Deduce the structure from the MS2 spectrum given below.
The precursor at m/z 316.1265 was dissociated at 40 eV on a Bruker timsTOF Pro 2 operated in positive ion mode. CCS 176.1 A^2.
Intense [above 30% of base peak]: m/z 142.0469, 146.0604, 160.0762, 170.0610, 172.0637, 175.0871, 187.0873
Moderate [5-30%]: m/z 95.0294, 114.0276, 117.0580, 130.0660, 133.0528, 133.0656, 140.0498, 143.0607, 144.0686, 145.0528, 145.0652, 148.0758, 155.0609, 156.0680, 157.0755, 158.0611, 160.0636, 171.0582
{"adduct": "[M+H]+", "neutral_mass": "315.1183", "precursor_ion": "C17H16F2N3O+", "fragments": "187.0873 C11H11N2O+; 172.0637 C10H8N2O+; 142.0469 C7H6F2N+", "formula": "C17H15F2N3O", "rdbe": "11", "groups": "methoxy, aniline nitrogen, benzene ring, pyrazole, aryl fluoride", "smiles": "COc1ccc(-c2n[nH]cc2CNc2cccc(F)c2F)cc1", "name": "2,3-difluoro-N-{[3-(4-methoxyphenyl)-1H-pyrazol-4-yl]methyl}aniline"}
